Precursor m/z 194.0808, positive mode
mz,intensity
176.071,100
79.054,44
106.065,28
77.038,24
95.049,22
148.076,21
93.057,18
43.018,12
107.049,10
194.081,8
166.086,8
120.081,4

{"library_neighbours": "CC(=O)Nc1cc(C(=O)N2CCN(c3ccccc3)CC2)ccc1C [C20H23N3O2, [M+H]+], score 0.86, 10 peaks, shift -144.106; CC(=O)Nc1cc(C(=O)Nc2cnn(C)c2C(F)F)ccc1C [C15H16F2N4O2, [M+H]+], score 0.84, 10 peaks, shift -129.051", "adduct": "[M+H]+", "formula": "C10H11NO3", "fragments": "176.071 C10H10NO2+; 106.065 C7H8N+; 95.049 C6H7O+; 79.054 C6H7+; 77.038 C6H5+", "smiles": "CC(=O)Nc1cc(C(=O)O)ccc1C", "name": "3-acetamido-4-methylbenzoic acid", "instrument": "Orbitrap ID-X, MSn scans merged into one pseudo-MS2", "collision_energy": "NCE 15/20/40/60 merged"}
